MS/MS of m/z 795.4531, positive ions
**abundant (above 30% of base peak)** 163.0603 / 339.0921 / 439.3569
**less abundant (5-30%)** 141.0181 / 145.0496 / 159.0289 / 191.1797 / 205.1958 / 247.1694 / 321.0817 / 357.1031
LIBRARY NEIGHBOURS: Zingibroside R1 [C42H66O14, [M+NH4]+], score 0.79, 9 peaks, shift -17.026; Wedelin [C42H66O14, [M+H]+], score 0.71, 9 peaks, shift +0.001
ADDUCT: [M+H]+
NEUTRAL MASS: 794.4453
FORMULA: C42H66O14
FRAGMENTS: 439.3569 C30H47O2+; 339.0921 C12H19O11+; 321.0817 C12H17O10+; 163.0603 C6H11O5+; 159.0289 C6H7O5+
RDBE: 10
NP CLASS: Terpenoids > Triterpenoids
SMILES: CC1(C)CCC2(C(=O)O)CCC3(C)C(=CCC4C5(C)CCC(OC6OC(C(=O)O)C(O)C(OC7OC(CO)C(O)C(O)C7O)C6O)C(C)(C)C5CCC43C)C2C1
NAME: Calenduloside G
REPORTED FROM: Aralia elata, Aralia armata
INSTRUMENT: Orbitrap ID-X
COLLISION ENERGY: NCE 15
